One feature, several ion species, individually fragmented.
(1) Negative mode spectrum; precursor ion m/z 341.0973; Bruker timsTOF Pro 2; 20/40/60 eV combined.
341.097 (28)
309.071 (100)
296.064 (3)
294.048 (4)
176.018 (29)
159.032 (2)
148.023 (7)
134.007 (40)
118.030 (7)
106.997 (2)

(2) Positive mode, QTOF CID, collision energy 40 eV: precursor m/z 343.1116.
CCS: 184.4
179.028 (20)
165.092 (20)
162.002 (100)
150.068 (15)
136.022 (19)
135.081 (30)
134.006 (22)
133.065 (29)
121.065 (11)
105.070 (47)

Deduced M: 342.1046 from 341.0973 as [M-H]-; 342.1043 from 343.1116 as [M+H]+.
{"formula": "C18H18N2O3S", "fragments": "from the [M+H]+ precursor, 162.002 C8H4NOS+; 135.081 C9H11O+; 134.006 C7H4NS+; 133.065 C9H9O+; 105.070 C8H9+", "smiles": "COCC(NC(=O)c1ccc2ncsc2c1)c1cccc(OC)c1"}
